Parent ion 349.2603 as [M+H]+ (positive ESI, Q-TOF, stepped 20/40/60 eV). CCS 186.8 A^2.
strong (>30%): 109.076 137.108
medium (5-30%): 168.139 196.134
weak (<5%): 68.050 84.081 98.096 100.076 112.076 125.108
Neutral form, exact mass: 348.2525
Which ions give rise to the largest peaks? 168.139 C10H18NO+; 137.108 C8H13N2+; 109.076 C6H9N2+
Class-specific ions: 84.081 = tetrahydropyridinium (piperidine type)
Formula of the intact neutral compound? C19H32N4O2
Rings/DBs: 6
What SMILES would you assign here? CCn1nc(C)c(CNC(=O)C(CC(C)C)N2CCCCC2=O)c1C
